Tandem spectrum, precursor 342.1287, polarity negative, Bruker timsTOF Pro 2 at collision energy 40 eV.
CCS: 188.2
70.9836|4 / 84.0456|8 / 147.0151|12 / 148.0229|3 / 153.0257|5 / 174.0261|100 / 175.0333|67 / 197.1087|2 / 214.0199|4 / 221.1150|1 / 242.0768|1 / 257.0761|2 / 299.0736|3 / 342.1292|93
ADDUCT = [M-H]-
CANDIDATE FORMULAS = C18H21N3O2S (+1.5 ppm), C17H26ClNO2S (-3.8 ppm), C12H24Cl2FN5O (+5.2 ppm); 60 CHNOPSFCl formulas within 10 ppm
FORMULA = C18H21N3O2S
FRAGMENTS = 214.0199 C11H6N2OS-; 175.0333 C9H7N2S-; 174.0261 C9H6N2S-; 84.0456 C4H6NO-
NAME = 3-methyl-2-(2-oxopyrrolidin-1-yl)-N-(2-phenyl-1,3-thiazol-5-yl)butanamide
SMILES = CC(C)C(C(=O)Nc1cnc(-c2ccccc2)s1)N1CCCC1=O
